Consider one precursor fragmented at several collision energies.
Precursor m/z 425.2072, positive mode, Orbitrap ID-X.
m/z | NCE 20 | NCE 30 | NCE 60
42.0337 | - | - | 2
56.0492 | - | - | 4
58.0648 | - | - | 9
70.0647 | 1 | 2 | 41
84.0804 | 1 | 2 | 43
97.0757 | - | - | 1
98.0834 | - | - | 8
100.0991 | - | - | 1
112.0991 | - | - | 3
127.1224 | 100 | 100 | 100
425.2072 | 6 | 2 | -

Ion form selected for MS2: [M+H]+
Which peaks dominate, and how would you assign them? 127.1224 C7H15N2+, 84.0804 C5H10N+, 70.0647 C4H8N+
Formula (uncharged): C24H28N2O5
Proposed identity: 3-(3,4-dimethoxyphenyl)-7-(2-(4-methylpiperazin-1-yl)ethoxy)-4H-chromen-4-one
Structure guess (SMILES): COc1ccc(-c2coc3cc(OCCN4CCN(C)CC4)ccc3c2=O)cc1OC
